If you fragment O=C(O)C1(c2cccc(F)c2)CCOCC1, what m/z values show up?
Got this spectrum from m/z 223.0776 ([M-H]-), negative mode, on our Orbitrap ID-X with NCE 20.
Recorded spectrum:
Mass      height %  assignment
=============================
111.0247  7
163.0558  2         C10H8FO-
177.0713  59        C11H10FO-
179.0870  100       C11H12FO-
223.0768  3         C12H12FO3-
